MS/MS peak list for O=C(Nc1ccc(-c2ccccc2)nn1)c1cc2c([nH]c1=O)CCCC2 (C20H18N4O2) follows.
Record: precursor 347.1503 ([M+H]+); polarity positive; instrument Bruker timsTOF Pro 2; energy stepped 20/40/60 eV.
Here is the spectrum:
#m/z|интенсивность|отнесение
77.0393|0.049|C6H5+
91.0549|0.029|
93.0704|0.060|
103.0549|0.032|
106.0293|0.020|C6H4NO+
120.0819|0.057|C8H10N+
130.0661|0.021|C9H8N+
148.0763|0.063|C9H10NO+
155.0611|0.034|C10H7N2+
172.0874|0.506|C10H10N3+
176.0711|1.000|C10H10NO2+
194.0818|0.020|
347.1508|0.676|C20H19N4O2+
Collision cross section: 186.8
